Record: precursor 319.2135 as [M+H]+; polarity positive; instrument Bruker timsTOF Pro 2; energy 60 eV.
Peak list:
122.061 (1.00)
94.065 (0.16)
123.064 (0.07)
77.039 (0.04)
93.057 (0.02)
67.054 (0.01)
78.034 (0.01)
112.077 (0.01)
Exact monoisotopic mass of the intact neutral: 318.2056
What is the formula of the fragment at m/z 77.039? C6H5+
Loss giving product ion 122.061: C10H19N3O
What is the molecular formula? C17H26N4O2
Rings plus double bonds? 7
Functional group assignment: amide; urea; piperidine; piperazine
Structural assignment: Cc1ccc(C(=O)N2CCN(C(=O)N3CCCCC3)CC2)n1C
